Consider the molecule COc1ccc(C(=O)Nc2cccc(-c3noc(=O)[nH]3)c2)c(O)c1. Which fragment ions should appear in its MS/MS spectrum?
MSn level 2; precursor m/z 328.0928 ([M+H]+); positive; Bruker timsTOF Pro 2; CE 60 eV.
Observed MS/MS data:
abundant [>30%] | 95.0493 [C6H7O+] 108.0206 151.0393 [C8H7O3+]
less abundant [5-30%] | 65.0387 [C5H5+] 80.0258 90.0340 [C6H4N+] 123.0442 [C7H7O2+]
low abundance [<5%] | 77.0384 [C6H5+] 80.0500 92.0495 [C6H6N+] 93.0340 [C6H5O+] 107.0605 117.0460 [C7H5N2+] 136.0173
CCS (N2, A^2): 181.9
